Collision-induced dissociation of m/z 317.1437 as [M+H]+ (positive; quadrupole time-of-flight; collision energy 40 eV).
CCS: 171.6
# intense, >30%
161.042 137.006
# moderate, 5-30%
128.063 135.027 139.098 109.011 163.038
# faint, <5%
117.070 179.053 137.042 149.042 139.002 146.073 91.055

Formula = C16H20N4OS
Smiles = CC(C)Sc1ccccc1C(=O)Nc1nnc2n1CCCC2
